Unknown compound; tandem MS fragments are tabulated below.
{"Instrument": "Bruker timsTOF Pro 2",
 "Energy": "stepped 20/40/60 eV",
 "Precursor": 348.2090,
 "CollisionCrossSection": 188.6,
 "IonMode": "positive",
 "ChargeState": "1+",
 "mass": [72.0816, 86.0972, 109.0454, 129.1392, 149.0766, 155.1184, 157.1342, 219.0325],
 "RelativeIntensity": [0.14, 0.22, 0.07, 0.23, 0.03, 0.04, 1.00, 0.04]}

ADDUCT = [M+H]+
FORMULA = C19H26FN3O2
GROUPS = lactam; urea; benzene ring; aryl fluoride
SMILES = C1CN(CCC)C(=O)CN(C(=O)NC2CC(c3ccccc3F)C2)C1
